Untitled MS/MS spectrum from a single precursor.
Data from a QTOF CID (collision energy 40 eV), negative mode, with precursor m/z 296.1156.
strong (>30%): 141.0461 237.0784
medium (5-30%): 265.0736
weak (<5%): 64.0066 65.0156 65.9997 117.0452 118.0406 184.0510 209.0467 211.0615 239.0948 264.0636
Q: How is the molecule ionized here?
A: [M-H]-
Q: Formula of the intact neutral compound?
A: C15H15N5O2
Q: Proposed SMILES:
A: CNC(=O)CCc1nc2c(cnn2-c2ccccc2)c(=O)[nH]1
